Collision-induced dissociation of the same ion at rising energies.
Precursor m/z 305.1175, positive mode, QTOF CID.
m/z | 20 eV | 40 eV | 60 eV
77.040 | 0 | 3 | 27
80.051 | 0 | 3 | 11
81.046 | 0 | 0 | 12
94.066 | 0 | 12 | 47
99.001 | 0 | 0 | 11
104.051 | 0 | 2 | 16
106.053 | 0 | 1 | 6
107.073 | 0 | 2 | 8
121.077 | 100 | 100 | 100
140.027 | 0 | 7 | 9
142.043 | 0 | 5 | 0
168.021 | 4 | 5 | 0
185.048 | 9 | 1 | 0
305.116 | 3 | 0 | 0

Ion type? [M+H]+. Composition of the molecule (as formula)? C15H17ClN4O. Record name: 2-chloro-5-(methylamino)-N-(4,5,6,7-tetrahydro-1H-indazol-7-yl)benzamide. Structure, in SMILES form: CNc1ccc(Cl)c(C(=O)NC2CCCc3cn[nH]c32)c1.
